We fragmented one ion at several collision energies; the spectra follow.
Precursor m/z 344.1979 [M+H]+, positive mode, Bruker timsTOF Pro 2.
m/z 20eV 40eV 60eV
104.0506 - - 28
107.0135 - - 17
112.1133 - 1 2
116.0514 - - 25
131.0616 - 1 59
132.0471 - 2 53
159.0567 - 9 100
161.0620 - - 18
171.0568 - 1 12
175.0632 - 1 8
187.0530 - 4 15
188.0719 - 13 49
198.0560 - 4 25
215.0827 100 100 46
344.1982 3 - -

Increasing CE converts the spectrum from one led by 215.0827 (C12H11N2O2+) to one led by 159.0567 (C9H7N2O+).
Formula	C19H25N3O3
Smiles	OC1(CNCc2c[nH]nc2-c2ccc3c(c2)OCCO3)CCCCC1
Name	1-[({[3-(2,3-dihydro-1,4-benzodioxin-6-yl)-1H-pyrazol-4-yl]methyl}amino)methyl]cyclohexan-1-ol
